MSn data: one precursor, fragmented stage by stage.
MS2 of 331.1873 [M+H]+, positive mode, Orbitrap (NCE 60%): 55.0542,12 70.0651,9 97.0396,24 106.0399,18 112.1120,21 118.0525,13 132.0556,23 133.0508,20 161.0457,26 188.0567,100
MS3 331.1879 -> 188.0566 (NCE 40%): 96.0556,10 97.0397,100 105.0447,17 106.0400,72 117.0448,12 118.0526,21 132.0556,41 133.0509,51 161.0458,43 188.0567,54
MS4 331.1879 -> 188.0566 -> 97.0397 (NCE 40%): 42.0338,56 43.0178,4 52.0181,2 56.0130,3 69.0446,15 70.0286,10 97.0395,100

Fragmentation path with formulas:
C16H23N6O2+ -(C8H17NO)-> C8H6N5O+ -(C4HN3)-> C4H5N2O+
1. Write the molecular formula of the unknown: C16H22N6O2
2. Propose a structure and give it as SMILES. COCC1(C)CCN(C(=O)Nc2cnn(-c3ncccn3)c2)CC1
